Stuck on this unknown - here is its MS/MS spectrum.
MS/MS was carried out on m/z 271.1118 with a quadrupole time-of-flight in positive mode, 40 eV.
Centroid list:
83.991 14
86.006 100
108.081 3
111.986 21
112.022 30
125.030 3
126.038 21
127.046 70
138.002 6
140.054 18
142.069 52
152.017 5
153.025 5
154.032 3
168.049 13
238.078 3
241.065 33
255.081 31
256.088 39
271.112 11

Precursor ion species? [M+H]+. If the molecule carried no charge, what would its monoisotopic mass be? 270.1038. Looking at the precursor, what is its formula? C12H19N2O3S+. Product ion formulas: 256.088 C11H16N2O3S+; 241.065 C10H13N2O3S+; 142.069 C7H12NS+; 127.046 C6H9NS+; 86.006 C3H4NS+. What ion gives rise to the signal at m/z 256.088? C11H16N2O3S+. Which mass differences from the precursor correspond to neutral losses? CH3 (a methyl radical) to 256.088. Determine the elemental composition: C12H18N2O3S. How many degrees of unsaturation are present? 5. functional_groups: carboxylic acid; amide; thiazole. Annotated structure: O=C(NCCCC(=O)O)c1cnc(C(C)(C)C)s1. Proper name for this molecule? 4-[(2-tert-butyl-1,3-thiazol-5-yl)formamido]butanoic acid.
